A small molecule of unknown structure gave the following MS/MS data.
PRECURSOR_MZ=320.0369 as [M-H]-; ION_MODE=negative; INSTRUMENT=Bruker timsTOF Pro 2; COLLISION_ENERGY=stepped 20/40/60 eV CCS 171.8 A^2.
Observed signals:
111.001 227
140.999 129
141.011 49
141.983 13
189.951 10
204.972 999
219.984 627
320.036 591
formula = C12H16ClNO5S
smiles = CCCC(NS(=O)(=O)c1ccc(OC)c(Cl)c1)C(=O)O
name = 2-(3-chloro-4-methoxybenzenesulfonamido)pentanoic acid
